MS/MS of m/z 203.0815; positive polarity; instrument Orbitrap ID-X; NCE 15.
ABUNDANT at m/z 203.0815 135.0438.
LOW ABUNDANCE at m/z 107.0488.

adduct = [M+H]+
formula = C11H10N2O2
smiles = Cc1nc2ccc(C(=O)O)cc2nc1C
